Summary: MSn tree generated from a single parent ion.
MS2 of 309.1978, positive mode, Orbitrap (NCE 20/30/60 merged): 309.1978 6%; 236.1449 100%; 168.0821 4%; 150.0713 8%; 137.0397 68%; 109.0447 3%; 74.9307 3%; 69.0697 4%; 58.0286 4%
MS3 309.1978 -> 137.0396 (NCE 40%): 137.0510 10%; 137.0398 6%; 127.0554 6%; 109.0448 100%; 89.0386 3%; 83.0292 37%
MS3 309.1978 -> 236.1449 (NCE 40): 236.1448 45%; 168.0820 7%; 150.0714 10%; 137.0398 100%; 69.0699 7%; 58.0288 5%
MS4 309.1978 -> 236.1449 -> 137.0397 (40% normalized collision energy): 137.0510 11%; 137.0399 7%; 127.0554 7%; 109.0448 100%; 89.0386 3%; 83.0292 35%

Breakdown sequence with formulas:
C17H26FN2O2+ -(C9H20N2O)-> C8H6FO+
C17H26FN2O2+ -(C3H7NO)-> C14H19FNO+ -(C6H13N)-> C8H6FO+
Question: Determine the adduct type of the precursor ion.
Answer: [M+H]+
Question: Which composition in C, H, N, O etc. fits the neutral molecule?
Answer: C17H25FN2O2
Question: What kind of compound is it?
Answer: Benzene and substituted derivatives / Toluenes
Question: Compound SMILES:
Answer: Cc1cc(C(=O)N(C)C(CN2CC(O)C2)C(C)C)ccc1F
Question: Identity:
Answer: CCR2 antagonist 3
